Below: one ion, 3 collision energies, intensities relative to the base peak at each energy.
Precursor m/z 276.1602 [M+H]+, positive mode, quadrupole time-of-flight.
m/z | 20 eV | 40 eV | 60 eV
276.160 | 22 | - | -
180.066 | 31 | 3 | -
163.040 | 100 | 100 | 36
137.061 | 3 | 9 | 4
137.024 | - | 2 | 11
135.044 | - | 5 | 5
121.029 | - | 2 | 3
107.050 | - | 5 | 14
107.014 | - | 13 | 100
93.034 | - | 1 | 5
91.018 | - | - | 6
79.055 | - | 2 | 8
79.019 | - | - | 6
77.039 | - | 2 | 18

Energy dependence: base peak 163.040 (C9H7O3+) at low CE -> 107.014 (C6H3O2+) at high CE.
1. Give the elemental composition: C16H21NO3
2. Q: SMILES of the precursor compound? CC(C)C1(CNC(=O)c2cccc3c2OCCO3)CC1
3. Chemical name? N-{[1-(propan-2-yl)cyclopropyl]methyl}-2,3-dihydro-1,4-benzodioxine-5-carboxamide
